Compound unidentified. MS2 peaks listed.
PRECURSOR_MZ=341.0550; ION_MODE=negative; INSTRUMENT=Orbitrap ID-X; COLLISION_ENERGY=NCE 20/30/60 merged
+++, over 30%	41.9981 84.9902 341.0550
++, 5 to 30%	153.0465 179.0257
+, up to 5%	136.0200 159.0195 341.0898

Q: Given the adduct [M-H]-, what is the neutral mass? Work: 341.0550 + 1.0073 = 342.0623 Da.
Taking C15H10F4N2O3 from the 62 candidates at 5 ppm (-1.4 ppm error, RDBE 10).
Which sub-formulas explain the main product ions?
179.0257 C8H4FN2O2-, loss of C7H5F3O
159.0195 C8H3N2O2-, loss of C7H6F4O
153.0465 C7H6FN2O-, loss of C8H3F3O2
84.9902 CF3O-, loss of C14H9FN2O2
41.9981 CNO-, loss of C14H9F4NO2; cyanate
Formula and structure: C15H10F4N2O3; NC(=O)c1cc(NC(=O)c2ccccc2OC(F)(F)F)ccc1F
